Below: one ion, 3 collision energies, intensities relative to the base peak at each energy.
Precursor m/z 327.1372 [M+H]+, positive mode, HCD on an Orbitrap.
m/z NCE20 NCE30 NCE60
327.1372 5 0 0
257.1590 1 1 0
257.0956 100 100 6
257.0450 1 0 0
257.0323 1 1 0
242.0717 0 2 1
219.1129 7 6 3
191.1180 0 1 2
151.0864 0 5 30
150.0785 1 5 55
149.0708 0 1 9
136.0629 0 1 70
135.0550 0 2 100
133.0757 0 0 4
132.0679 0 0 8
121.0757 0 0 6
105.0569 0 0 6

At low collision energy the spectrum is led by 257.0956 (C11H17N2O3S+); at high energy, 135.0550 (C7H7N2O+) takes over.
{"fragments": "257.0956 C11H17N2O3S+, 151.0864 C8H11N2O+, 150.0785 C8H10N2O+, 136.0629 C7H8N2O+, 135.0550 C7H7N2O+", "formula": "C15H22N2O4S", "smiles": "CC(C)S(=O)(=O)Nc1ccc2c(c1)OCC(C)(C)C(=O)N2C"}
